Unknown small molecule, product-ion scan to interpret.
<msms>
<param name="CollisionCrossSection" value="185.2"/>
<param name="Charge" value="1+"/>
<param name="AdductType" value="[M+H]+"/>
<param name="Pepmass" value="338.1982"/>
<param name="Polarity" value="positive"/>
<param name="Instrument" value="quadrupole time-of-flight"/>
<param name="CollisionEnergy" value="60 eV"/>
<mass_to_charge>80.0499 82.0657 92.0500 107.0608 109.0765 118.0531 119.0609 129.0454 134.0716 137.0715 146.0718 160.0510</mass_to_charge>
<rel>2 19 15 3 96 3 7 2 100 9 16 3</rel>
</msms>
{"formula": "C19H23N5O", "name": "N-(1-cyclopentyl-1H-1,3-benzodiazol-2-yl)-2-(3,5-dimethyl-1H-pyrazol-1-yl)acetamide", "smiles": "Cc1cc(C)n(CC(=O)Nc2nc3ccccc3n2C2CCCC2)n1"}
